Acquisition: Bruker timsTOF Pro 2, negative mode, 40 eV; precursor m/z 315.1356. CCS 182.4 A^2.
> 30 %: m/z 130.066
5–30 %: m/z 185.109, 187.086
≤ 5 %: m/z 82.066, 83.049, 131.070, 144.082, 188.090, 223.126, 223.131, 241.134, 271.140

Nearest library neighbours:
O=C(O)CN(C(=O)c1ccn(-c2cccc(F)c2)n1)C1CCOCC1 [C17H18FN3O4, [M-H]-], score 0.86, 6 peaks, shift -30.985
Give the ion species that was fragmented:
[M-H]-
Possible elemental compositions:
C17H20N2O4 (+1.8 ppm), C15H25O5P (-3.4 ppm), C15H17FN6O (-6.0 ppm), C17H21ClN4 (-8.2 ppm); 46 CHNOPSFCl formulas within 10 ppm
What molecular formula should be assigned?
C17H20N2O4
What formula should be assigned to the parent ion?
C17H19N2O4-
What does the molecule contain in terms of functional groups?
carboxylic acid; amide; benzene ring; indole
SMILES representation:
Cn1ccc2c(C(=O)N(CC(=O)O)C3CCOCC3)cccc21
